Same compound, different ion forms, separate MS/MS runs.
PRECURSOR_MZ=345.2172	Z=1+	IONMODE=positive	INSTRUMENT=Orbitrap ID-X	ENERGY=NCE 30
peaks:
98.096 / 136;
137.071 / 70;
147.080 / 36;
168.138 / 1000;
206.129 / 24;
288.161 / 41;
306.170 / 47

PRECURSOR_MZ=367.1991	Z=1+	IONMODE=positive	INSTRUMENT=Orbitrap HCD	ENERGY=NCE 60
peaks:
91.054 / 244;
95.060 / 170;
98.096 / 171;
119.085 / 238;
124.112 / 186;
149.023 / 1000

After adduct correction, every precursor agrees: 344.2099 from 345.2172 as [M+H]+; 344.2099 from 367.1991 as [M+Na]+.
{"formula": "C20H28N2O3", "fragments": "from the [M+Na]+ precursor, 124.112 C8H14N+, 119.085 C9H11+, 98.096 C6H12N+, 91.054 C7H7+", "smiles": "C(CC)C(=O)N1CCCC(COc2ccc(C(=O)NC3CC3)cc2)C1", "name": "4-[(1-BUTANOYLPIPERIDIN-3-YL)METHOXY]-N-CYCLOPROPYLBENZAMIDE"}
